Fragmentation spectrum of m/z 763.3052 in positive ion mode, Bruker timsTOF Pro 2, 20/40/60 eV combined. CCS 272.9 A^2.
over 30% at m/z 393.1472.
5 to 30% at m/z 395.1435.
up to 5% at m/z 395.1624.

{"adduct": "[2M+Na]+", "formula": "C18H22N6OS", "fragments": "393.1472 C18H22N6NaOS+"}
